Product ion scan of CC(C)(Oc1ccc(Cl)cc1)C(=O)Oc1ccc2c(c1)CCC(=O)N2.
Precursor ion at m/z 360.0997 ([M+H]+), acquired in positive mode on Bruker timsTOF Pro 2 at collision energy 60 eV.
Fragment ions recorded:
ms2 = [(91.055, 6), (106.066, 8), (107.073, 6), (111.000, 3), (116.050, 6), (117.057, 7), (118.066, 7), (119.050, 7), (122.061, 32), (134.061, 77), (135.069, 72), (145.053, 3), (146.061, 15), (162.056, 6), (163.063, 100), (188.108, 6)]
Collision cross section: 189.4
